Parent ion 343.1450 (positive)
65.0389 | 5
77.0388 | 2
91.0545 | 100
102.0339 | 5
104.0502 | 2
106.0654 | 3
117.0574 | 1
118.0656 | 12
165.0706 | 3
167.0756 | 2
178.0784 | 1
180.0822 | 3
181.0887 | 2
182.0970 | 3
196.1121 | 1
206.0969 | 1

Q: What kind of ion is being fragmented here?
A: [M+H]+
Q: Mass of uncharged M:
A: 342.1368
Q: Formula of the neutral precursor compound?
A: C22H18N2O2
Q: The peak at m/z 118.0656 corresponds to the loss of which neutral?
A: C14H11NO2
Q: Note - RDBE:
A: 15
Q: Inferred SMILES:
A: N#Cc1ccccc1OCC(=O)Nc1ccccc1Cc1ccccc1
Q: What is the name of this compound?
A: N-(2-benzylphenyl)-2-(2-cyanophenoxy)acetamide
Q: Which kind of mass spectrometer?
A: Bruker timsTOF Pro 2
Q: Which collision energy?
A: 60 eV
Q: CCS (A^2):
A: 174.9
